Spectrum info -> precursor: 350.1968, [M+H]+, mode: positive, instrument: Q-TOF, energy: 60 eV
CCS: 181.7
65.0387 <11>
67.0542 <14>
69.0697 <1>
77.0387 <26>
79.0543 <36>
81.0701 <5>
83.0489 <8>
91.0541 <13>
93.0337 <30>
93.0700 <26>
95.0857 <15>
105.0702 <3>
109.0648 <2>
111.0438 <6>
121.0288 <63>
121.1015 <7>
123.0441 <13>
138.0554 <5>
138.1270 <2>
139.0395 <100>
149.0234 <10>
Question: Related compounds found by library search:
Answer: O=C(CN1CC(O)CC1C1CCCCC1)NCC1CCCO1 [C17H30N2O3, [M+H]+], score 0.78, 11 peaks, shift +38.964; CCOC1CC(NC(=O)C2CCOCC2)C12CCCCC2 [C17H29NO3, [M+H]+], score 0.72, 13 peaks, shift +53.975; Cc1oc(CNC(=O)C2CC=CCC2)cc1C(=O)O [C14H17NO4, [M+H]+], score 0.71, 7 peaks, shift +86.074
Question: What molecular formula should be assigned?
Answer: C19H27NO5
Question: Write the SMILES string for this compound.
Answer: CCOC1CC(NC(=O)c2c(C)coc2CC(=O)O)C12CCCCC2
Question: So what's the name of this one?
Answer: 2-[3-({3-ethoxyspiro[3.5]nonan-1-yl}carbamoyl)-4-methylfuran-2-yl]acetic acid
